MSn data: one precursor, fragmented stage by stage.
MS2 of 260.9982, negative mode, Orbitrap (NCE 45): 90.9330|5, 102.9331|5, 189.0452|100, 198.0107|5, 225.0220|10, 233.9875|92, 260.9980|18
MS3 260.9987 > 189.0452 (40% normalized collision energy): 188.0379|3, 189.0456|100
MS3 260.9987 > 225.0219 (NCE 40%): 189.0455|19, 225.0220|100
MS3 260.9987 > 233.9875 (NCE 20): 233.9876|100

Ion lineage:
C13H7Cl2N2- -(Cl2H2)-> C13H5N2-
C13H7Cl2N2- -(ClH)-> C13H6ClN2-
C13H7Cl2N2- -(CHN)-> C12H6Cl2N-
{"adduct": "[M-H]-", "formula": "C13H8Cl2N2", "smiles": "[nH]1cccc1C=C(C#N)c1ccc(Cl)c(Cl)c1", "name": "ANI-7"}
